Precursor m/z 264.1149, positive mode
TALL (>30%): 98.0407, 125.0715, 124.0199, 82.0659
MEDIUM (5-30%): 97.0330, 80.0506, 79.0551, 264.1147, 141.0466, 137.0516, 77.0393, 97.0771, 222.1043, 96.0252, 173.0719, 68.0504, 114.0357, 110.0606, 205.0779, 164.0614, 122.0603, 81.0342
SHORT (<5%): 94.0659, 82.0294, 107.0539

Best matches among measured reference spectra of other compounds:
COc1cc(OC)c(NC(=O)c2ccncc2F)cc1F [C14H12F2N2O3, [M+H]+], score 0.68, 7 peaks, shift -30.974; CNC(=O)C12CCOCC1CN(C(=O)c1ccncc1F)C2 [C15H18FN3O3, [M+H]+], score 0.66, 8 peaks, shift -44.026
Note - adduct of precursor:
[M+H]+
What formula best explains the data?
C13H14FN3O2
Compound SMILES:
O=C1CC2CCC(CN1)N2C(=O)c1ccncc1F
Q: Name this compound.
9-(3-fluoropyridine-4-carbonyl)-3,9-diazabicyclo[4.2.1]nonan-4-one
MS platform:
Bruker timsTOF Pro 2
Energy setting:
40 eV
CCS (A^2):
160.6
